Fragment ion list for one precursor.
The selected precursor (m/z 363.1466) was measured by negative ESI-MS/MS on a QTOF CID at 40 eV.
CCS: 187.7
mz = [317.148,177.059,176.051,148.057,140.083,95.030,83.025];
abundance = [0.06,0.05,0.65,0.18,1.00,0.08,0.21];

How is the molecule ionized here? [M+HCOO]-. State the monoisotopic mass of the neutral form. 318.1492. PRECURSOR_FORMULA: C17H20FN4O4-. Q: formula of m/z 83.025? C3H3N2O-. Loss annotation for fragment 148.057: C8H13N3O4. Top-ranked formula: C16H19FN4O2. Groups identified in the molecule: urea, benzene ring, piperazine, aryl fluoride. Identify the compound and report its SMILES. O=C(NC1CC1c1ccc(F)cc1)N1CCN2C(=O)NCC2C1. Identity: N-[(1R,2S)-2-(4-fluorophenyl)cyclopropyl]-3-oxo-octahydroimidazo[1,5-a]pyrazine-7-carboxamide.
